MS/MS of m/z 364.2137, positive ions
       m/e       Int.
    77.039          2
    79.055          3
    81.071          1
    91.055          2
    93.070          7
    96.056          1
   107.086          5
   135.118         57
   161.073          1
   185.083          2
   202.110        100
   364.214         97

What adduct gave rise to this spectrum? [M+H]+
Elemental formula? C21H25N5O
Structural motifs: amide; pyrazole; pyrimidine
Name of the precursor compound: N-[3-cyclopropyl-1-(pyrimidin-2-yl)-1H-pyrazol-5-yl]adamantane-2-carboxamide
Give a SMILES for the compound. O=C(Nc1cc(C2CC2)nn1-c1ncccn1)C1C2CC3CC(C2)CC1C3
MS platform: Bruker timsTOF Pro 2
CE: 20/40/60 eV combined
Collision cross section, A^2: 193.5
